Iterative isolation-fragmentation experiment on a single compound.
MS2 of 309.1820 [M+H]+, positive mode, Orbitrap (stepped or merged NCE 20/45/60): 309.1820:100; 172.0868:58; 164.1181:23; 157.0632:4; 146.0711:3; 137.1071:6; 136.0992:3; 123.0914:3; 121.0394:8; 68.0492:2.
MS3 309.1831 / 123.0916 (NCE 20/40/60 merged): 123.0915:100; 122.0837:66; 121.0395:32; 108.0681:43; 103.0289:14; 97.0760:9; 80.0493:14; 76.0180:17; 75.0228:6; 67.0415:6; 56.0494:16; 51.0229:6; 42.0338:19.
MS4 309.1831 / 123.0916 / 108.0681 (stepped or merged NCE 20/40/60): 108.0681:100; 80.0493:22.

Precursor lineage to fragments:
C17H21N6+, minus C10H10N4 gives C7H11N2+, minus CH3 gives C6H8N2+
FORMULA: C17H20N6
SMILES: CCc1cc(N2CCN(c3cc(C#N)ccn3)CC2)nc(C)n1
